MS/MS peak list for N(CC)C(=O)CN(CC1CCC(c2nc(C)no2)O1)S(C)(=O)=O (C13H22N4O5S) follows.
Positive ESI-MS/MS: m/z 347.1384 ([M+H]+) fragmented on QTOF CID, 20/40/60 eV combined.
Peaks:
- strong (30-100%): 347.139 274.086 196.108 167.082
- medium (5-30%): 181.064 149.071 139.074 112.076 111.056 93.034 83.049 82.065 81.034
- weak (0-5%): 267.145 263.106 110.060
Collision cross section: 172.3
